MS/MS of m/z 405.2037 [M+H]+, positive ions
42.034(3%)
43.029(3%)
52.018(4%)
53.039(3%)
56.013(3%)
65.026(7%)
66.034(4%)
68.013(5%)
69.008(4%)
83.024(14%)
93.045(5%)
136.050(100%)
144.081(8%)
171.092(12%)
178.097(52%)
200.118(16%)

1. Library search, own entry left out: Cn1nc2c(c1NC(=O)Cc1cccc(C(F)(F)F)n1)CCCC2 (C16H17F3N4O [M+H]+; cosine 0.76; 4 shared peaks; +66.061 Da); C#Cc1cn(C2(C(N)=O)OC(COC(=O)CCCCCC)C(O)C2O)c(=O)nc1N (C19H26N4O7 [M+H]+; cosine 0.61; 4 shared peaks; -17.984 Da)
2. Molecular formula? C22H24N6O2
3. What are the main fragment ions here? 200.118 C12H14N3+, 178.097 C9H12N3O+, 171.092 C11H11N2+, 136.050 C6H6N3O+, 93.045 C5H5N2+, 83.024 C3H3N2O+, 68.013 C3H2NO+, 65.026 C4H3N+
4. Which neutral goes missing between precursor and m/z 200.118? C10H11N3O2
5. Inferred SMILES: Cn1nc2c(c1NC(=O)C(=O)N1CCc3c(cnn3-c3ccccc3)C1)CCCC2
6. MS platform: Orbitrap ID-X, MSn scans merged into one pseudo-MS2
7. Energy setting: NCE 20/30/40/60 merged
